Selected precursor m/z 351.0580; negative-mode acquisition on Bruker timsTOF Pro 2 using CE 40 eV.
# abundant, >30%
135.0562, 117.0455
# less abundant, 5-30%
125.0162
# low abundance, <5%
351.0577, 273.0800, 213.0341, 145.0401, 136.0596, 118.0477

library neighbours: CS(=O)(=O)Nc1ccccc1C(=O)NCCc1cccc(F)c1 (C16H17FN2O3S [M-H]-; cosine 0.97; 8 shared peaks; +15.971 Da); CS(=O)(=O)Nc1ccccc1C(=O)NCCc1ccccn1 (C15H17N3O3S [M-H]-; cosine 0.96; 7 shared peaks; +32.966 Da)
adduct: [M-H]-
candidate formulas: C16H14ClF5O (-0.2 ppm), C16H17ClN2O3S (+1.2 ppm), C17H15F2O4P (-6.6 ppm), C13H17FO8S (+7.0 ppm), C11H14F6N2O2S (-7.8 ppm); 138 CHNOPSFCl formulas within 10 ppm
formula: C16H17ClN2O3S
precursor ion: C16H16ClN2O3S-
smiles: CS(=O)(=O)Nc1ccccc1C(=O)NCCc1ccc(Cl)cc1
